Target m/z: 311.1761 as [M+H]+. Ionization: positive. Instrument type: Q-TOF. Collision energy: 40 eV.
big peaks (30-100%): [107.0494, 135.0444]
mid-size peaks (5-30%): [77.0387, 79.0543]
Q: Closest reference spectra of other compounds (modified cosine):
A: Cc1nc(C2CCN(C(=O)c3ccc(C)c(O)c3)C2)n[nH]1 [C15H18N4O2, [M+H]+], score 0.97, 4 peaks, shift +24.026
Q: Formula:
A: C19H22N2O2
Q: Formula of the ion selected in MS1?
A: C19H23N2O2+
Q: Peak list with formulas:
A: 135.0444 C8H7O2+; 107.0494 C7H7O+; 79.0543 C6H7+; 77.0387 C6H5+
Q: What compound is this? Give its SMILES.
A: Cc1cccc(N2CCN(C(=O)c3ccc(C)c(O)c3)CC2)c1
